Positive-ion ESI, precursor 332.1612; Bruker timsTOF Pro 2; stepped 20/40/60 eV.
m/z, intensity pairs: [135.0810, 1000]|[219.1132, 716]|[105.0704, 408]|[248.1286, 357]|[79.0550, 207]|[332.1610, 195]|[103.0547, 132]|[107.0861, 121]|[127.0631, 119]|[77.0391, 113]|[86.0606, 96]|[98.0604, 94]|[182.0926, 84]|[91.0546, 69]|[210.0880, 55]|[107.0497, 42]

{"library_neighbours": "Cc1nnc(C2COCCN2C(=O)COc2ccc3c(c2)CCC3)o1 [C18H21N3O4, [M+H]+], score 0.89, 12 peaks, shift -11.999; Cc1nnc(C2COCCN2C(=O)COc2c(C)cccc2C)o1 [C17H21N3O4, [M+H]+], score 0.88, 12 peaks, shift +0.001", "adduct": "[M+H]+", "neutral_mass": "331.1532", "candidate_formulas": "C17H21N3O4 (+2.2 ppm), C15H26FN3S2 (-3.9 ppm), C9H25N5O6S (+4.1 ppm), C16H24F2NO2P (+8.0 ppm), C22H21NO2 (-10.0 ppm); 44 CHNOPSFCl formulas within 10 ppm", "formula": "C17H21N3O4", "fragments": "248.1286 C14H18NO3+, 135.0810 C9H11O+, 105.0704 C8H9+, 103.0547 C8H7+, 79.0550 C6H7+", "smiles": "CCc1ccc(OCC(=O)N2CCOCC2c2nnc(C)o2)cc1"}
